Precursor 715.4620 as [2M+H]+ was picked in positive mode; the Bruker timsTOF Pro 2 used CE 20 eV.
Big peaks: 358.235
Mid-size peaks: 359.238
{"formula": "C18H27N7O"}
